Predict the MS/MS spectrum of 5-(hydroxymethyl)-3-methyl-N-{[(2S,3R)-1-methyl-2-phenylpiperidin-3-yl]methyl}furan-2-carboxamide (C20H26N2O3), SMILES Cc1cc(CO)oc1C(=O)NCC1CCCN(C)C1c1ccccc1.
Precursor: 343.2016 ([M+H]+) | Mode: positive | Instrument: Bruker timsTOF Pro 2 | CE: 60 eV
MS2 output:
S over 30% at m/z 139.0396.
M 5 to 30% at m/z 117.0704, 91.0550, 83.0501.
W up to 5% at m/z 131.0860, 129.0702, 128.0631, 116.0625, 115.0549, 97.0894, 96.0812.
